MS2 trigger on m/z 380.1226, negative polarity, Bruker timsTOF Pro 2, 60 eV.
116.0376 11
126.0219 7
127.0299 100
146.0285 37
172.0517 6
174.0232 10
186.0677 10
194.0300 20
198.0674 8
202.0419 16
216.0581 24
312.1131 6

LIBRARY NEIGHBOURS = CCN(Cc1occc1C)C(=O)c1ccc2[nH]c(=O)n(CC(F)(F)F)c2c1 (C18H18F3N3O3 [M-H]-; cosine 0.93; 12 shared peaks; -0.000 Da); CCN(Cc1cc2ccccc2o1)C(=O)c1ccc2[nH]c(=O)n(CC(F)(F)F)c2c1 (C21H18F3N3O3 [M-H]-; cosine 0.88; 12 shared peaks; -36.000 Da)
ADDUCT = [M-H]-
CANDIDATE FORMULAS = C18H18F3N3O3 (-0.4 ppm), C26H20ClN (+3.8 ppm), C15H28Cl2F3NS (+7.1 ppm); 116 CHNOPSFCl formulas within 10 ppm
FORMULA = C18H18F3N3O3
GROUPS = amide; benzene ring; furan; imidazole; trifluoromethyl
SMILES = CCN(Cc1occc1C)C(=O)c1ccc2c(c1)[nH]c(=O)n2CC(F)(F)F
